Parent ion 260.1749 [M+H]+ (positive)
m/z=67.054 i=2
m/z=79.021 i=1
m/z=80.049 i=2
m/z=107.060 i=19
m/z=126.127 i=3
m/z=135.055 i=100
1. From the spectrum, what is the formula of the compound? C15H21N3O
2. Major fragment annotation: 135.055 C7H7N2O+, 107.060 C6H7N2+
3. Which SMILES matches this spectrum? Cc1ccncc1NC(=O)N1CCC2(CCCC2)C1
4. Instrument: Orbitrap ID-X
5. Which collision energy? NCE 60%
